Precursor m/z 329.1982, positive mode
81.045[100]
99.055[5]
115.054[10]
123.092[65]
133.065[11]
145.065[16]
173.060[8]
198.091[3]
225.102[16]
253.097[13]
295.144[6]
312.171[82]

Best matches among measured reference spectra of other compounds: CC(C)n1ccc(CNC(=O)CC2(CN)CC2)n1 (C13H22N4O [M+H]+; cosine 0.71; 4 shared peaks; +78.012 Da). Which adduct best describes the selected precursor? [M+H]+. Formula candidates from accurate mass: C9H26FN8O2P (+2.7 ppm), C18H24N4O2 (+3.0 ppm), C10H29ClN8S (-4.6 ppm); 14 CHNOPSFCl formulas within 5 ppm. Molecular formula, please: C18H24N4O2. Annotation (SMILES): COc1cccc2c1CCC2(N)C(=O)NCc1ccn(C(C)C)n1. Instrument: Orbitrap ID-X, MSn scans merged into one pseudo-MS2. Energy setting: NCE 15/20/40/60 merged.
